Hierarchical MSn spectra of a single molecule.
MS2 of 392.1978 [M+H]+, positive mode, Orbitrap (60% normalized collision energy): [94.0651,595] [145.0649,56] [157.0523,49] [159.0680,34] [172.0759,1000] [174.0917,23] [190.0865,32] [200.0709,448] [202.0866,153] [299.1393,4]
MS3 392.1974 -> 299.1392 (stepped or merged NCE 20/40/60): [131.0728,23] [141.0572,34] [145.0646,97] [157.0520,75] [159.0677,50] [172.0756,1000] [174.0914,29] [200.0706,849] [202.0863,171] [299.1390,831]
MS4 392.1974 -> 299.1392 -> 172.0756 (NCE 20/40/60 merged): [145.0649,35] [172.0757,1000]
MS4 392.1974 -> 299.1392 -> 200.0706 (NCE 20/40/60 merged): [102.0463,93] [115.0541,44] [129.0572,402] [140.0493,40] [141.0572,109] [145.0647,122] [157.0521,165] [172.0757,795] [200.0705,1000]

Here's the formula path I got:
C23H26N3O3+ -(C6H7N)-> C17H19N2O3+ -(C6H9NO2)-> C11H10NO+
C23H26N3O3+ -(C6H7N)-> C17H19N2O3+ -(C5H9NO)-> C12H10NO2+
State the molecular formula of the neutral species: C23H25N3O3. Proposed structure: COc1ccc2cc(C(=O)N3CCC(O)(Cc4ccncc4)CC3)c(C)nc2c1.
